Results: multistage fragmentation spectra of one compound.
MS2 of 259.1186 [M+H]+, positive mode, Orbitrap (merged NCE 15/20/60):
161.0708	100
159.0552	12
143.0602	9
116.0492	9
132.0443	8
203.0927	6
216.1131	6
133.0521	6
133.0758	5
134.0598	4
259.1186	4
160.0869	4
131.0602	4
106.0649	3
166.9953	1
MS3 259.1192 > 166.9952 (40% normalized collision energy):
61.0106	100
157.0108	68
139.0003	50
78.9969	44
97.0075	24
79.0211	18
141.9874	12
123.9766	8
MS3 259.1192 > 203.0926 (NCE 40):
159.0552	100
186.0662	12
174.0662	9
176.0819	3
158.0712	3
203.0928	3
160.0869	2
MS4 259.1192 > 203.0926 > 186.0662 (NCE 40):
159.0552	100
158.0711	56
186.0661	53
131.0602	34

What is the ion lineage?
C13H15N4O2+ -(C3H4O)-> C10H11N4O+ -(H3N)-> C10H8N3O+
Give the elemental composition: C13H14N4O2
Canonical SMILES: CCc1nc(CNc2cccc3c2C(=O)NC3)no1
